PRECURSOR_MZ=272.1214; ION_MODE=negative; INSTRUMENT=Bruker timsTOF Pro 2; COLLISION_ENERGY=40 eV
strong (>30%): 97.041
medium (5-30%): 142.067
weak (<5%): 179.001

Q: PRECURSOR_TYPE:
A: [M-H]-
Q: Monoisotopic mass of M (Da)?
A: 273.1289
Q: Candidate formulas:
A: C12H17F2N3O2 (-0.8 ppm), C7H20FN5O3S (+5.8 ppm), C10H19N5O2S (+10.0 ppm); 16 CHNOPSFCl formulas within 10 ppm
Q: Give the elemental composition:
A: C12H17F2N3O2
Q: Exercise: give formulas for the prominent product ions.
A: 142.067 C7H9FNO-; 97.041 C4H5N2O-
Q: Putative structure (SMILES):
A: Cc1noc(CCNC(=O)C2CCC(F)(F)CC2)n1
